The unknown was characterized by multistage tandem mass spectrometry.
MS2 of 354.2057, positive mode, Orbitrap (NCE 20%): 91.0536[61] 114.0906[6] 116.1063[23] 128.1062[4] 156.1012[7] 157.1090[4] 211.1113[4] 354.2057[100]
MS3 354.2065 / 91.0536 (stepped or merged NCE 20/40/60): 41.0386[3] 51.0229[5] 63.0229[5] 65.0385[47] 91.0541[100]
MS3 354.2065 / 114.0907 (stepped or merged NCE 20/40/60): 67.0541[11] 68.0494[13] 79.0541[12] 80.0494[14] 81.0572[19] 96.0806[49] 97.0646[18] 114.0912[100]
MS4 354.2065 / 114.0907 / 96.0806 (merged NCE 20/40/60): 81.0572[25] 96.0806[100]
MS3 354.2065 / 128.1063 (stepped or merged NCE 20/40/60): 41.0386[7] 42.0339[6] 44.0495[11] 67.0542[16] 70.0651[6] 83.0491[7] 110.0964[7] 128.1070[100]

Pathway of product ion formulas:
C22H28NO3+, minus C15H21NO3 gives C7H7+
C22H28NO3+, minus C16H16O2 gives C6H12NO+, minus H2O gives C6H10N+
C22H28NO3+, minus C15H14O2 gives C7H14NO+
Fragmented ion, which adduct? [M+H]+. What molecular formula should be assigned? C22H27NO3. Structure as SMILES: c1ccccc1COCC1CCCN(C(=O)COc2ccccc2C)C1.
